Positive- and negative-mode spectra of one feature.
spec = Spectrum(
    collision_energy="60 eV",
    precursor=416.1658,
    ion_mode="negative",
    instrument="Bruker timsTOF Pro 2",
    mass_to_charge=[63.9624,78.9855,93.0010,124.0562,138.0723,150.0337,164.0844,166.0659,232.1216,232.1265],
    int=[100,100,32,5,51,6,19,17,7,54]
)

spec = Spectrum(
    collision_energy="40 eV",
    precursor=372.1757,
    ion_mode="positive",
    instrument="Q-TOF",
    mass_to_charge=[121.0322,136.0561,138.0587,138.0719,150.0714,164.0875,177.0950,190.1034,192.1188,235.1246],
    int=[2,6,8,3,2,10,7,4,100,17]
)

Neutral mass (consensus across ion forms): 371.1676 from 416.1658 as [M+HCOO]-, 371.1684 from 372.1757 as [M+H]+
Q: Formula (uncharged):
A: C17H26FN3O3S
Q: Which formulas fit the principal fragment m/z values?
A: from the [M+H]+ precursor, 235.1246 C13H16FN2O+, 192.1188 C12H15FN+, 164.0875 C10H11FN+, 138.0587 C4H12NO2S+, 136.0561 C8H7FN+
Q: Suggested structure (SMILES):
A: CCS(=O)(=O)CCNC(=O)NC1CCCN(c2ccc(F)cc2C)C1
